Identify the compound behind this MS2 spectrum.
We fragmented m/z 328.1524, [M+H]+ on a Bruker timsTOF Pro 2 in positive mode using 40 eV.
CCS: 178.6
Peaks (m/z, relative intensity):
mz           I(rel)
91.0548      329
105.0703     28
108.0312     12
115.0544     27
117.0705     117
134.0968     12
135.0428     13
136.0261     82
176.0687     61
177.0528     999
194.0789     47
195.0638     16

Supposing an [M+H]+ ion, M works out to 328.1524 - 1.0073 = 327.1451 Da.
Tolerance 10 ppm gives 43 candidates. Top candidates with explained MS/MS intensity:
C12H18FN7O3 -1.2 ppm, 100%
C15H17N7O2 +2.3 ppm, 100%
C14H21N3O6 +6.4 ppm, 100%
Fragments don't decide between C15H17N7O2 and C14H21N3O6 here. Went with C15H17N7O2 (+2.3 ppm, RDBE 11).
Fragment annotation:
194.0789 C6H8N7O+, loss of C9H10O
177.0528 C6H5N6O+, loss of C9H13NO
176.0687 C6H6N7+, loss of C9H12O2
117.0705 C9H9+, loss of C6H9N7O2
91.0548 C7H7+, loss of C8H11N7O2; benzyl/tropylium
Substructure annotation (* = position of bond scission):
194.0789 *NC(=O)c1nc(C)n(-c2nnc[nH]2)n1
177.0528 *C(=O)c1nc(C)n(-c2nnc[nH]2)n1
117.0705 *CC(*)Cc1ccccc1
91.0548 *Cc1ccccc1
The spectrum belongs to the C15H17N7O2 compound Cc1nc(C(=O)NC(CO)Cc2ccccc2)nn1-c1nnc[nH]1.
